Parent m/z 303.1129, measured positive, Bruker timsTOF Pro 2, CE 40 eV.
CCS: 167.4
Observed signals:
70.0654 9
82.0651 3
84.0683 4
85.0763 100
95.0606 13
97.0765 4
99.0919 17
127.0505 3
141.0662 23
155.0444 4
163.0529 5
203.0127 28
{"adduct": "[M+H]+", "formula": "C11H18N4O4S", "smiles": "CC1CNCCN1S(=O)(=O)c1cn(C)c(=O)n(C)c1=O"}
